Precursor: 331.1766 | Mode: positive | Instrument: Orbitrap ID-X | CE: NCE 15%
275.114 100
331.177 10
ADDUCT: [M+H]+
NEUTRAL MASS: 330.1692
FORMULA: C17H22N4O3
RDBE: 9
SMILES: COc1ccc2c(c1)N(C(=O)c1ncn(C(C)(C)C)n1)CC(C)O2
